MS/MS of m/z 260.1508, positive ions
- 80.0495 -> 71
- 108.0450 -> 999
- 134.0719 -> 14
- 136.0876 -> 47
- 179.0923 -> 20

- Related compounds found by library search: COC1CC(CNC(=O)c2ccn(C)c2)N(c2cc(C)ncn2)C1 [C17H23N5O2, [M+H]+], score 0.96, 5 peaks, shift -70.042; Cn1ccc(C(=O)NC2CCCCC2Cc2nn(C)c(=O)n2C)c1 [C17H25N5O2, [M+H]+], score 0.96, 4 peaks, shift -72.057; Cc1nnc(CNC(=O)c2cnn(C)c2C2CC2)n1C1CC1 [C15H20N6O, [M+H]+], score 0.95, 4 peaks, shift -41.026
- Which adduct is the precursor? [M+H]+
- Which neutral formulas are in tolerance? C13H17N5O (+0.8 ppm), C13H25NS2 (+2.6 ppm), C7H19F2N5O3 (-8.0 ppm); 8 CHNOPSFCl formulas within 10 ppm
- Give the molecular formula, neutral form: C13H17N5O
- Assign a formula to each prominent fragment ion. 136.0876 C7H10N3+, 108.0450 C6H6NO+, 80.0495 C5H6N+
- Report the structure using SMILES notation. Cn1cccc1C(=O)N1CCCCC1c1nc[nH]n1
- Instrument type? Bruker timsTOF Pro 2
- Collision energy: 40 eV
- CCS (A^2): 155.6
